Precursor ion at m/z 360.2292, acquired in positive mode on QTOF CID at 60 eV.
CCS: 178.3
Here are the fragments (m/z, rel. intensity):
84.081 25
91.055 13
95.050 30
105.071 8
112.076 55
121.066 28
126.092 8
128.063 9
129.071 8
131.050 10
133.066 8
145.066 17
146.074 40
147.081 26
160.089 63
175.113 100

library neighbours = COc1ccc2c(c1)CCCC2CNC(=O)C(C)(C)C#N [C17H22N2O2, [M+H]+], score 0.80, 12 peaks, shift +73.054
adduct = [M+H]+
neutral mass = 359.2209
formula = C20H29N3O3
precursor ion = C20H30N3O3+
diagnostic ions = 91.055 = benzyl/tropylium
smiles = CNC(=O)C1CCCC1NC(=O)NCC1CCCc2cc(OC)ccc21
